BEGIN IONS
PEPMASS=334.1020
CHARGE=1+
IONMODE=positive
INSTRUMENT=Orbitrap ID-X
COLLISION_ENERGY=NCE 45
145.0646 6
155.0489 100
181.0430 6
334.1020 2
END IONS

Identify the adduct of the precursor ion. [M+H]+
Formula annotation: C19H15N3OS
Exercise: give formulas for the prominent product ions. 155.0489 C11H7O+
Any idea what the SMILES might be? Cc1cc(C)c2sc(NC(=O)c3ccc4ccccc4c3)nc2n1
